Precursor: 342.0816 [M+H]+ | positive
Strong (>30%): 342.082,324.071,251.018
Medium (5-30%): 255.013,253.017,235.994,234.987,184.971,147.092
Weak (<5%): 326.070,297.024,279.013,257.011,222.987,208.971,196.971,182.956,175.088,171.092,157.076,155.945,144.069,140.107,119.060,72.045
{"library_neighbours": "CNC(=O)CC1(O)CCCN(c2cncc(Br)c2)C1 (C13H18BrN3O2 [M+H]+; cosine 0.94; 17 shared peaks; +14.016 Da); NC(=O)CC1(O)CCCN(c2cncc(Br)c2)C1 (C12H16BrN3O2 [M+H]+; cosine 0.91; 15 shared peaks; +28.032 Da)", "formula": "C14H20BrN3O2", "smiles": "CN(C)C(=O)CC1(O)CCCN(c2cncc(Br)c2)C1", "instrument": "Bruker timsTOF Pro 2", "collision_energy": "stepped 20/40/60 eV", "ccs": "172.8"}
